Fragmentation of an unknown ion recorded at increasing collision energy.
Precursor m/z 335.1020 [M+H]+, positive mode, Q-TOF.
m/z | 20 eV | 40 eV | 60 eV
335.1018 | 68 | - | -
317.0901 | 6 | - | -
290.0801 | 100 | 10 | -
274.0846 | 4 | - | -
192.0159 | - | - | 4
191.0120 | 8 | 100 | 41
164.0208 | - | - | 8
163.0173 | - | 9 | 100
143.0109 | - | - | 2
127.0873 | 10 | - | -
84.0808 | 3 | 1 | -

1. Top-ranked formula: C14H14F4N2O3
2. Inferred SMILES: NC(=O)C1(O)CCCN(C(=O)c2cc(F)cc(C(F)(F)F)c2)C1
